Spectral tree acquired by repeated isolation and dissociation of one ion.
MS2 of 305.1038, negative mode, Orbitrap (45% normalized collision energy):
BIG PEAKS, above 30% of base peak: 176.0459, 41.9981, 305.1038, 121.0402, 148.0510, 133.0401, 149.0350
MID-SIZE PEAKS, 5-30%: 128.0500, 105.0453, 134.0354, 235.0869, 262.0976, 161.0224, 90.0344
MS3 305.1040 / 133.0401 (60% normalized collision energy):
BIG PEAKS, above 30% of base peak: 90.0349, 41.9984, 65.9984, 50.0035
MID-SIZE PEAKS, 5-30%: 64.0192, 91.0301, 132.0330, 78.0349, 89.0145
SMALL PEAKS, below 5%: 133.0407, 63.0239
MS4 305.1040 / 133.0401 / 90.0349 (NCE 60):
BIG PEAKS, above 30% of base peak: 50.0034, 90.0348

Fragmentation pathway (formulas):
C17H13N4O2-, minus C10H8N2O gives C7H5N2O-, minus CHNO gives C6H4N-
Ion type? [M-H]-. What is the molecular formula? C17H14N4O2. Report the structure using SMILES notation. O=C(c1cncc2ccccc12)N1CCc2c(nc[nH]c2=O)C1.
